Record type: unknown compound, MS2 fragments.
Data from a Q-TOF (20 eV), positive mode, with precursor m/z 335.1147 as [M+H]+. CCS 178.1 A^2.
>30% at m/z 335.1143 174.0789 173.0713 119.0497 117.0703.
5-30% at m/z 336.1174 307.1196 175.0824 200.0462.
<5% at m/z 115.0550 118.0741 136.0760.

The [M+H]+ assignment implies a neutral mass of 335.1147 - 1.0073 = 334.1074 Da.
Candidate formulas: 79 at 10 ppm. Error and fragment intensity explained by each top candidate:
C13H17F3N4OS -0.3 ppm, 90%
C15H15FN4O4 -0.9 ppm, 91%
C9H16FN8O3P +2.2 ppm, 91%
C18H14N4O3 +2.5 ppm, 91%
Candidate C18H14N4O3 preferred (+2.5 ppm, RDBE 14); candidates such as C15H15FN4O4 achieve the same coverage only with more heteroatom kinds.
Reading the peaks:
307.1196 C17H15N4O2+, loss of carbon monoxide (CO)
174.0789 C10H10N2O+, loss of C8H5N2O2
173.0713 C10H9N2O+, loss of C8H6N2O2
Fragment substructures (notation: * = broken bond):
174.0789 *Cc1nnc(-c2cccc(C)c2)o1
173.0713 *Cc1nnc(-c2cccc(C)c2)o1
Best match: Cc1cccc(-c2nnc(COc3cccc(-c4nnco4)c3)o2)c1 [C18H14N4O3]
